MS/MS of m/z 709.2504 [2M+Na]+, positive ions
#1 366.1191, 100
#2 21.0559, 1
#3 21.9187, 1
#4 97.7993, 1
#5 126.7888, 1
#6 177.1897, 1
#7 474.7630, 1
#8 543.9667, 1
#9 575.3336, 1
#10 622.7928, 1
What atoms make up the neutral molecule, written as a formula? C15H22ClN3O4
MS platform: Bruker timsTOF Pro 2
Energy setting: 20 eV
Collision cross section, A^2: 248.1
